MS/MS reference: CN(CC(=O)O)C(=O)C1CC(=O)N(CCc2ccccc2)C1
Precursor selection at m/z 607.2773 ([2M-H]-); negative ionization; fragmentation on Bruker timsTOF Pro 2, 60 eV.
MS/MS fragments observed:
(82.0294,31) / (88.0398,24) / (108.0460,3) / (110.0235,7) / (110.0605,18) / (112.0413,14) / (112.0777,22) / (126.0562,100) / (155.0825,24) / (186.0918,43) / (214.0868,64) / (216.1026,17) / (259.1445,6) / (303.1361,28).
CCS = 238.5
